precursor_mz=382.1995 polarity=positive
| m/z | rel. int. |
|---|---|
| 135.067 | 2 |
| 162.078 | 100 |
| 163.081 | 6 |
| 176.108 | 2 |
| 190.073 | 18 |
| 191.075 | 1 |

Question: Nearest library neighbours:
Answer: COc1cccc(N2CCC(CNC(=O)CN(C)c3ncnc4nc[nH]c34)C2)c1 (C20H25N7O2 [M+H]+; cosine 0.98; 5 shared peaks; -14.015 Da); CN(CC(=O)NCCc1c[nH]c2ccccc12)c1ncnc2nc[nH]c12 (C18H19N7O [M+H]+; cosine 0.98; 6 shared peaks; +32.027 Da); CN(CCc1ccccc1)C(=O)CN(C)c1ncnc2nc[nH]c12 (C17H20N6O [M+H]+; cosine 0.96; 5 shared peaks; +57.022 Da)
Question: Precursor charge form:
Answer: [M+H]+
Question: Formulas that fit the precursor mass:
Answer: C14H26F3N7S (-0.1 ppm), C19H23N7O2 (+2.4 ppm), C14H29FN5O4P (-5.0 ppm), C18H30F3NO2S (-7.1 ppm); 57 CHNOPSFCl formulas within 10 ppm
Question: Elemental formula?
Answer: C19H23N7O2
Question: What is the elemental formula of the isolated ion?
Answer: C19H24N7O2+
Question: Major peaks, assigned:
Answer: 190.073 C8H8N5O+, 162.078 C7H8N5+
Question: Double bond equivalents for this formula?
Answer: 12
Question: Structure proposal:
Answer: COc1ccccc1N1CCC(NC(=O)CN(C)c2ncnc3nc[nH]c23)C1
Question: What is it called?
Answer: N-[1-(2-methoxyphenyl)pyrrolidin-3-yl]-2-[methyl(7H-purin-6-yl)amino]acetamide
Question: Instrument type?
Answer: Bruker timsTOF Pro 2
Question: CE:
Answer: 40 eV
Question: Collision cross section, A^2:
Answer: 193.0
